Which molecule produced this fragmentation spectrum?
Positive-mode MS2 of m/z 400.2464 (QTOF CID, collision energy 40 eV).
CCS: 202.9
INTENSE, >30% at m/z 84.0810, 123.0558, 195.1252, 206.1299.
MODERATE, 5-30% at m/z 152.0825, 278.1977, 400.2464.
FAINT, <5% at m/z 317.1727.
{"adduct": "[M+H]+", "precursor_ion": "C20H30N7O2+", "formula": "C20H29N7O2", "rdbe": "10", "smiles": "CCc1cc(C(=O)N2CCCC(n3ncc(N4CCN(C)CC4)cc3=O)C2)[nH]n1"}
